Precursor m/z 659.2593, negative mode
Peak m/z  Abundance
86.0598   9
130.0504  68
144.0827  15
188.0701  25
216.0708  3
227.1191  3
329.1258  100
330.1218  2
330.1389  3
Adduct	[2M-H]-
Neutral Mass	330.1328
Formula	C16H18N4O4
Precursor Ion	C32H35N8O8-
Fragments	329.1258 C16H17N4O4-, 130.0504 C5H8NO3-, 86.0598 C4H8NO-
Groups	carboxylic acid, amide, benzene ring, morpholine
Smiles	Cc1c(CC(=O)N2CCOCC2C(=O)O)nnn1-c1ccccc1
Instrument	Bruker timsTOF Pro 2
Collision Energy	40 eV
Ccs	240.9
